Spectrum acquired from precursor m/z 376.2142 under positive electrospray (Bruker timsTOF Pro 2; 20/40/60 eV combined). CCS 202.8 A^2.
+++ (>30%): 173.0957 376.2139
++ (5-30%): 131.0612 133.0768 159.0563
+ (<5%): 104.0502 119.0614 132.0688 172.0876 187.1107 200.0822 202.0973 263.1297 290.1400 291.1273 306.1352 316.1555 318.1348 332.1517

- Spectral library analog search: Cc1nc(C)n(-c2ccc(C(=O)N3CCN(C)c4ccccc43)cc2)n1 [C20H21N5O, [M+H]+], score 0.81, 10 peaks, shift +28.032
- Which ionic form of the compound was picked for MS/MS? [M+H]+
- Formulas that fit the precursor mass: C22H25N5O (+2.7 ppm), C12H31F2N7S2 (+5.0 ppm), C13H28F3N5O4 (-6.4 ppm); 42 CHNOPSFCl formulas within 10 ppm
- Elemental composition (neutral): C22H25N5O
- Structure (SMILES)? c1ccc2c(c1)N(C(=O)c1ccc(-n3nc(C)nc3C)cc1)CC(C(C)C)N2
- Structure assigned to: 1-[4-(3,5-dimethyl-1H-1,2,4-triazol-1-yl)benzoyl]-3-(propan-2-yl)-1,2,3,4-tetrahydroquinoxaline
